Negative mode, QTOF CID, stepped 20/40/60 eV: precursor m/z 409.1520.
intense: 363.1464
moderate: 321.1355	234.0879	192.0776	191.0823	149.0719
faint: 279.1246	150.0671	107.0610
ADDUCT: [M+HCOO]-
NEUTRAL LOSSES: CH2O2 (formic acid from the adduct) to 363.1464
FORMULA: C20H20N4O3
SMILES: CC(=O)Nc1cc(NC(C)=O)cc(C(=O)NCc2cc3ccccc3[nH]2)c1
